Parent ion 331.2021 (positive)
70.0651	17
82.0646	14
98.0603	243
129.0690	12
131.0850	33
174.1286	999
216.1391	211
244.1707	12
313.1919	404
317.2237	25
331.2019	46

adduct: [M+H]+
neutral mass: 330.1943
formula: C19H26N2O3
rdbe: 8
smiles: O=C1CCCC(CC(=O)N2CCC(c3ccccc3CO)CC2)N1
instrument: Bruker timsTOF Pro 2
collision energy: stepped 20/40/60 eV
ccs: 176.5
